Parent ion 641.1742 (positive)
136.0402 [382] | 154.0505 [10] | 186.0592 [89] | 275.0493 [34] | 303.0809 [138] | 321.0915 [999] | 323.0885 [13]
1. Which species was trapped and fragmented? [2M+H]+
2. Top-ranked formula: C15H16N2O4S
3. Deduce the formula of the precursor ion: C30H33N4O8S2+
4. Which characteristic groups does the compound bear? ester; amide; pyridine; thiophene
5. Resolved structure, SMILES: CCOC(=O)c1sc(NC(=O)c2c[nH]c(C)cc2=O)cc1C
6. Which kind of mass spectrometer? Bruker timsTOF Pro 2
7. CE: 20/40/60 eV combined
8. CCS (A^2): 250.1
